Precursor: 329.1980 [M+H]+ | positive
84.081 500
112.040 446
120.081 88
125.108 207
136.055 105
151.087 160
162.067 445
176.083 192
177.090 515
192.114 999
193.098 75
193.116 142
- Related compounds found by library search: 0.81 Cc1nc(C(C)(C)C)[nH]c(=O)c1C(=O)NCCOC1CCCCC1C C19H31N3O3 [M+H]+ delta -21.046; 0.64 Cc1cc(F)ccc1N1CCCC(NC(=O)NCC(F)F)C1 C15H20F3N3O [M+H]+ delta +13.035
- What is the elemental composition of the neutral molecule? C18H24N4O2
- Elucidated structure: Cc1nc(C(C)(C)C)[nH]c(=O)c1C(=O)NCCNc1ccccc1
- Instrument: Bruker timsTOF Pro 2
- CE: 60 eV
- CCS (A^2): 188.5
